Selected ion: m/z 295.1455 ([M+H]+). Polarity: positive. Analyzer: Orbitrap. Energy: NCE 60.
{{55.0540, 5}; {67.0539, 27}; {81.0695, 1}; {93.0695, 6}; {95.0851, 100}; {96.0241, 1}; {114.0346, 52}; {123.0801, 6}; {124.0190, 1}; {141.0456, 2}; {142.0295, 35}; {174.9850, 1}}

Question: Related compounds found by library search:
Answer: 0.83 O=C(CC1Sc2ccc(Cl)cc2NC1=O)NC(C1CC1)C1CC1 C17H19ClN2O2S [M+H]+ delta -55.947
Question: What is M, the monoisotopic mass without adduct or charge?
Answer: 294.1380
Question: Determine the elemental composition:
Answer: C15H19FN2O3
Question: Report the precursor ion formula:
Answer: C15H20FN2O3+
Question: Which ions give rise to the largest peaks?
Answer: 123.0801 C8H11O+; 95.0851 C7H11+; 93.0695 C7H9+; 67.0539 C5H7+; 55.0540 C4H7+
Question: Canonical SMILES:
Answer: C1CCC(C(=O)OC)C(C)(NC(=O)c2ccc(F)cn2)C1
